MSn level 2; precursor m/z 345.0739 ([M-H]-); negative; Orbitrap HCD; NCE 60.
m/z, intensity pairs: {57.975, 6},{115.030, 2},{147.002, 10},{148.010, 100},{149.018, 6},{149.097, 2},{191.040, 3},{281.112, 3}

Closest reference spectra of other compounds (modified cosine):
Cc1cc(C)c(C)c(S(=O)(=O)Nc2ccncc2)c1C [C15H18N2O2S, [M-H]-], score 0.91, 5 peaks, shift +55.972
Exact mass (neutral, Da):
346.0810
Molecular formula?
C17H18N2O2S2
Candidate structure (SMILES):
Cc1cc(C)c(C)c(S(=O)(=O)Nc2ccc3ncsc3c2)c1C
